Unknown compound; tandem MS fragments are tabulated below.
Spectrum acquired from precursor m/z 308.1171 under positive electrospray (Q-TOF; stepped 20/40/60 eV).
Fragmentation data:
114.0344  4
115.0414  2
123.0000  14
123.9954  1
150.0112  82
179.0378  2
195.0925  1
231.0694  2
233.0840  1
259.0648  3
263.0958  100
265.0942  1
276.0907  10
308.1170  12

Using [M+H]+, the arithmetic 308.1171 - 1.0073 gives 307.1098 Da for M.
42 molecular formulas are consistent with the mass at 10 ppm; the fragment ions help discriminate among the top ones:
C11H19FN3O4P +0.3 ppm, 59%
C10H15F2N5O4 +2.0 ppm, 90%
C15H18ClN3O2 +3.5 ppm, 97%
C14H18N3O3P +4.1 ppm, 98%
C13H14FN5O3 +5.7 ppm, 98%
C15H18ClN3O2 or C14H18N3O3P? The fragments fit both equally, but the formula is C15H18ClN3O2 (+3.5 ppm, RDBE 8).
Which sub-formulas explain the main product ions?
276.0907 C14H15ClN3O+, loss of methanol (CH4O)
263.0958 C14H16ClN2O+, loss of formamide (or NH3 + CO) (CH3NO)
150.0112 C8H5ClN+, loss of C7H14N2O2
123.0000 C7H4Cl+, loss of C8H15N3O2
114.0344 C8H4N+, loss of C7H15ClN2O2
These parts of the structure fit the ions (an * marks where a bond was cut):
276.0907 *CC1(C(N)=O)CCCN1Cc1ccc(C#N)cc1Cl
263.0958 *C1(COC)CCCN1Cc1ccc(C#N)cc1Cl
150.0112 *Cc1ccc(C#N)cc1Cl
123.0000 *Cc1ccc(*)cc1Cl
The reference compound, COCC1(C(N)=O)CCCN1Cc1ccc(C#N)cc1Cl, has the formula C15H18ClN3O2.
